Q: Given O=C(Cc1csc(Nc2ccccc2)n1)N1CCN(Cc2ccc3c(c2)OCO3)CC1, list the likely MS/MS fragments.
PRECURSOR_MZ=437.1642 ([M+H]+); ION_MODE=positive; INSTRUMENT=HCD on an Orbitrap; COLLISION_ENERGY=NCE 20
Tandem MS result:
135.044 999
217.043 96
221.129 60
351.080 99
437.164 873
